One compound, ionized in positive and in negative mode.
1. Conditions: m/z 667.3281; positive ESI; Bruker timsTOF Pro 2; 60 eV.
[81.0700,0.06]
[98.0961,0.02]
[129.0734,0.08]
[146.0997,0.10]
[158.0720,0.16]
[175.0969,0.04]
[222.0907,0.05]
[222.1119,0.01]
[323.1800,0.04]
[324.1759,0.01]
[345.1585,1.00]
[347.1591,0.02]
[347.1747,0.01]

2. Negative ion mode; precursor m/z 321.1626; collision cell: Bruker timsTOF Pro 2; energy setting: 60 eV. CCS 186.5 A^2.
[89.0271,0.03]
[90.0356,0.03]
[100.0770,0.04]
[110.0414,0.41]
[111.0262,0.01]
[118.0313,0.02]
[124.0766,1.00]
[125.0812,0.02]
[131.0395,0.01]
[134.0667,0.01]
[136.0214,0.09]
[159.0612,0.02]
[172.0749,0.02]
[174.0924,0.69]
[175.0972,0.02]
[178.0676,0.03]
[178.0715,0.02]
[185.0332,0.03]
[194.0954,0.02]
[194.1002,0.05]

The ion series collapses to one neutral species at 322.1694 from 667.3281 as [2M+Na]+; 322.1699 from 321.1626 as [M-H]-.
FORMULA	C17H23FN2O3
FRAGMENTS	from the [2M+Na]+ precursor, 345.1585 C17H23FN2NaO3+
SMILES	C1CCOCC1NC(=O)c1cc(NC(=O)C(C)(C)C)ccc1F
